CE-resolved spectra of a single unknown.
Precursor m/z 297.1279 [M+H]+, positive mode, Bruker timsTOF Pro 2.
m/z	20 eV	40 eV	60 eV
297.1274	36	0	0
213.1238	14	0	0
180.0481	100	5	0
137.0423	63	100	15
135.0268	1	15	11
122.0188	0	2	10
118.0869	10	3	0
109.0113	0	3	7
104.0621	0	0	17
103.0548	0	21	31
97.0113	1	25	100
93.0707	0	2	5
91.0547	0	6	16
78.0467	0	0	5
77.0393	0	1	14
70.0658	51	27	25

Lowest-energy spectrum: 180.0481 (C9H10NOS+) on top. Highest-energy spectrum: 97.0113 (C5H5S+) on top.
Question: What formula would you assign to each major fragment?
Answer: 213.1238 C10H17N2O3+, 180.0481 C9H10NOS+, 137.0423 C8H9S+, 135.0268 C8H7S+, 97.0113 C5H5S+, 70.0658 C4H8N+
Question: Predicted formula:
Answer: C14H20N2O3S
Question: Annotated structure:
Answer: O=C(NC1COCC1OC)N1CCCC1c1cccs1
